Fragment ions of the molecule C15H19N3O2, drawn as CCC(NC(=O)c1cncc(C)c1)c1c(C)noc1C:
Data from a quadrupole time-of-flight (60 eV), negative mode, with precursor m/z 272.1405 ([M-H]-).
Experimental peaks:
ions = [(220.0868,5,"C14H10N3-"),(186.0677,6),(184.0524,7),(177.0655,11),(159.0582,13),(117.0452,8,"C7H5N2-"),(108.0323,6),(107.0243,18),(96.0482,9),(93.0086,8),(92.0497,100,"C6H6N-"),(82.0300,7,"C4H4NO-")]
Collision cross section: 168.9
